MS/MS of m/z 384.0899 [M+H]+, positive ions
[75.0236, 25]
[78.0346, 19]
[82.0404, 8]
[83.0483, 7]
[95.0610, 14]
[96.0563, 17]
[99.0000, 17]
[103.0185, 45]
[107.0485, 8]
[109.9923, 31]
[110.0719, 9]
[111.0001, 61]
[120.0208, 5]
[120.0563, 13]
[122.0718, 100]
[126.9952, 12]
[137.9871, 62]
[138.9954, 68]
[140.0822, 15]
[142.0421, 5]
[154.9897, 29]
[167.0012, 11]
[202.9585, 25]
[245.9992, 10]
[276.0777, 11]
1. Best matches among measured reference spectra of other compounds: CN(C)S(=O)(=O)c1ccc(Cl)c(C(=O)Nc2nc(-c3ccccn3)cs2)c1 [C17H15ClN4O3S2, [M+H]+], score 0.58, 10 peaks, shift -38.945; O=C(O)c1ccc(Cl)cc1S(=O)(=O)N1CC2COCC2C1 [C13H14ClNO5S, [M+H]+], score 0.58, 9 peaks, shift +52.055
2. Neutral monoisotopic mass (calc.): 383.0819
3. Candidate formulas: C10H21ClF3N5OS2 (-0.5 ppm), C11H16F6N3O3P (-1.9 ppm), C15H18ClN5O3S (+1.9 ppm), C15H21Cl2F2N3S (+6.5 ppm); 159 CHNOPSFCl formulas within 10 ppm
4. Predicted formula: C15H18ClN5O3S
5. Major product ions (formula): 122.0718 C6H8N3+, 120.0563 C6H6N3+, 111.0001 C6H4Cl+, 103.0185 C7H3O+, 96.0563 C4H6N3+, 95.0610 C5H7N2+, 78.0346 C5H4N+, 75.0236 C6H3+
6. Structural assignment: CN(C)S(=O)(=O)c1cc(C(=O)NC2CCc3ncnn3C2)ccc1Cl
7. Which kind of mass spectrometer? Bruker timsTOF Pro 2
8. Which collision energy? 60 eV
9. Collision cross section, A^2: 188.2
